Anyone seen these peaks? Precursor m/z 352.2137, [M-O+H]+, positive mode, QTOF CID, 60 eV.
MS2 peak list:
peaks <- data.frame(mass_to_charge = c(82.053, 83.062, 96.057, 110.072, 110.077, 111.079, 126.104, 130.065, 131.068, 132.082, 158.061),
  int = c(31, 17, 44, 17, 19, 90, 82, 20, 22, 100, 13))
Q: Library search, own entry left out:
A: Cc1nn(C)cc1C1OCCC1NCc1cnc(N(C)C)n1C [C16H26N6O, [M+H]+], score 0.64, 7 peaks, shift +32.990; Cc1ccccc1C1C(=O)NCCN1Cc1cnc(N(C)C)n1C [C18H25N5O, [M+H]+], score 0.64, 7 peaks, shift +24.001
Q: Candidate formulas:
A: C20H25N5O2 (+1.4 ppm), C19H29NO6 (+5.0 ppm), C15H31FN3O4P (-6.2 ppm), C17H26F5N3 (-9.1 ppm); 35 CHNOPSFCl formulas within 10 ppm
Q: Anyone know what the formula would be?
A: C20H25N5O2
Q: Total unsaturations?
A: 11
Q: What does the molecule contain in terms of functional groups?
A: lactam; methoxy; tertiary amine; benzene ring; piperazine; pyrimidine
Q: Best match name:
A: 3-[4-(4-methoxy-6-methylpyrimidin-2-yl)piperazin-1-yl]-1-phenylpyrrolidin-2-one
Q: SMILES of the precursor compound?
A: COc1cc(C)nc(N2CCN(C3CCN(c4ccccc4)C3=O)CC2)n1
